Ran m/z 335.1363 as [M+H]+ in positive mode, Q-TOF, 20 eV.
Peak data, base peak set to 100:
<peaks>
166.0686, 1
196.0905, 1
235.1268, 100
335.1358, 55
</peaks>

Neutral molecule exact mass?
334.1286
Give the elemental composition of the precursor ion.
C16H23N4S2+
What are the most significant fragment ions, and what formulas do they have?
235.1268 C13H19N2S+
What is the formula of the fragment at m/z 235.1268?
C13H19N2S+
Q: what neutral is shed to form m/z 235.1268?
C3H4N2S
Proposed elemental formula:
C16H22N4S2
Rings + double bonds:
8
Anyone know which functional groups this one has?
tertiary amine, piperidine, thiazole
What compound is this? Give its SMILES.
Cc1nnc(CN2CCCC(c3nc4c(s3)CCCC4)C2)s1
